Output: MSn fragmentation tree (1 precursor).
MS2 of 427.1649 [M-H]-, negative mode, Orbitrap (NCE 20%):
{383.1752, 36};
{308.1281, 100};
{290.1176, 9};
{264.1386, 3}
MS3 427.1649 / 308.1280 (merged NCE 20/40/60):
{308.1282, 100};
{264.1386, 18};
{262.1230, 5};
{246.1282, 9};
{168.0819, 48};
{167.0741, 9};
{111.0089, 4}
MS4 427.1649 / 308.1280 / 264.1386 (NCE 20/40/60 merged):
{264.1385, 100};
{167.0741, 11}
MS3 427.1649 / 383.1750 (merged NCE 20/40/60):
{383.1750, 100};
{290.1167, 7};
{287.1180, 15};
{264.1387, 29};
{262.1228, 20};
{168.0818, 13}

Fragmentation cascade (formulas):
C26H23N2O4-, minus C7H5NO gives C19H18NO3-, minus CO2 gives C18H18NO-
C26H23N2O4-, minus CO2 gives C25H23N2O2-
FORMULA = C26H24N2O4
CLASS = Organic oxygen compounds > Organooxygen compounds > Carbonyl compounds
SMILES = O=C(Nc1ccccc1)Nc1ccc(-c2ccc(C(=O)C3CCCC3C(=O)O)cc2)cc1
